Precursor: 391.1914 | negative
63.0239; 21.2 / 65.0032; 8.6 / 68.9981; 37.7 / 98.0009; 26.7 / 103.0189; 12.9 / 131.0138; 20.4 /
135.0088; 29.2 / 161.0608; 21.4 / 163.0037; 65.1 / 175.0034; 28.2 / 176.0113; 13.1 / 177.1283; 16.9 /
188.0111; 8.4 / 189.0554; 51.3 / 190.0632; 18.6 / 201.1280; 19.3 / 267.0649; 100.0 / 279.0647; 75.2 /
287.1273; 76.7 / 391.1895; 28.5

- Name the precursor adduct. [M-H]-
- Candidate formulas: C25H28O4 (-0.2 ppm), C15H32ClF3N4S (-0.4 ppm), C19H37O2PS2 (+3.6 ppm), C26H24N4 (-3.6 ppm), C18H25FN6O3 (+3.7 ppm); 40 CHNOPSFCl formulas within 5 ppm
- Molecular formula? C25H28O4
- What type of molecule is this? Phenylpropanoids and polyketides > Flavonoids > Flavans
- Where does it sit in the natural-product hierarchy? Shikimates and Phenylpropanoids; Flavonoids
- Proposed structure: CC(C)=CCCC(C)=CCc1c(O)cc(O)c2c1OC(c1ccccc1)CC2=O
- Identify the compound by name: 8-[(2E)-3,7-dimethylocta-2,6-dienyl]-5,7-dihydroxy-2-phenyl-2,3-dihydrochromen-4-one
- Producer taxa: Helichrysum hyphocephalum, Boesenbergia rotunda
- Instrument: Orbitrap ID-X, MSn scans merged into one pseudo-MS2
- CE: merged NCE 20/40/45/60
